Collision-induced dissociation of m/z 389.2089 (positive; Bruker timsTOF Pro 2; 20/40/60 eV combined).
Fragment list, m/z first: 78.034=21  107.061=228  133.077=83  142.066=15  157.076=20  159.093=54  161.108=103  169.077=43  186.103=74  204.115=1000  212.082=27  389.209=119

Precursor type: [M+H]+
What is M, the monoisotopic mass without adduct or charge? 388.2012
Fragment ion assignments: 204.115 C11H14N3O+; 186.103 C11H12N3+; 169.077 C11H9N2+; 161.108 C10H13N2+; 159.093 C10H11N2+; 133.077 C8H9N2+; 107.061 C6H7N2+
Which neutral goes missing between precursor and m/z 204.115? C11H11N3
Q: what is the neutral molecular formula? C22H24N6O
Ring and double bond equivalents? 14
Predicted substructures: aniline nitrogen, urea, benzene ring, pyridine, piperidine, pyrazole
Resolved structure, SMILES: O=C(NC1CCN(c2ccccn2)CC1)N1Cc2cnn(-c3ccccc3)c2C1
